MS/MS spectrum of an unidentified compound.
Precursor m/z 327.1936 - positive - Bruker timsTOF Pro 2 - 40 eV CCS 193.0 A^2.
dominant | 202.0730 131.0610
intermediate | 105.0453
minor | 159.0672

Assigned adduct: [M+H]+. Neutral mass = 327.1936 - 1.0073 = 326.1863 Da.
At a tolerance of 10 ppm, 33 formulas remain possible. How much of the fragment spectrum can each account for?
C17H22N6O +2.5 ppm, 100%
C15H27N4O2P -2.6 ppm, 97%
C16H27ClN4O -3.1 ppm, 72%
C17H30N2S2 +3.9 ppm, 72%
C16H26N2O5 +6.6 ppm, 74%
Candidate C17H22N6O preferred (+2.5 ppm, RDBE 10); candidates such as C15H27N4O2P achieve the same coverage only with more heteroatom kinds.
Fragment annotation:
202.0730 C9H8N5O+, loss of C8H15N
159.0672 C8H7N4+, loss of C9H16N2O
105.0453 C6H5N2+, loss of C11H18N4O
The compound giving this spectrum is N-{[5-(pyridin-4-yl)-4H-1,2,4-triazol-3-yl]methyl}-2-azaspiro[3.5]nonane-2-carboxamide, C17H22N6O, SMILES O=C(NCc1nnc(-c2ccncc2)[nH]1)N1CC2(CCCCC2)C1.
